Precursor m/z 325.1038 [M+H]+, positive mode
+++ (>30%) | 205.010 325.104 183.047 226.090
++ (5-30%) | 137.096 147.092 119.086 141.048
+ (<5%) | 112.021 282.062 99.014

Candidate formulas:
C12H16ClF3N4O (+0.2 ppm), C15H20N2O2S2 (-0.3 ppm), C11H17FN2O8 (-1.1 ppm); 37 CHNOPSFCl formulas within 5 ppm
Give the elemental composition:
C15H20N2O2S2
Write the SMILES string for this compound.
Cc1cc(C)c(S(=O)(=O)N(C)CCc2nccs2)c(C)c1
MS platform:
Orbitrap ID-X
Energy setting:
NCE 20
